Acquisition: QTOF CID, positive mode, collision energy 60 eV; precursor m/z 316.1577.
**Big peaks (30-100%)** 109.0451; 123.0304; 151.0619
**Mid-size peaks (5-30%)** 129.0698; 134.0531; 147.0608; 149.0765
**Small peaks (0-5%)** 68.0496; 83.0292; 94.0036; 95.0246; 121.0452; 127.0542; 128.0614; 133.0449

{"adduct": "[M+H]+", "neutral_mass": "315.1495", "formula": "C16H18FN5O", "smiles": "O=C(NC1CCCc2ccc(F)cc21)c1nc2n(n1)CCCN2"}
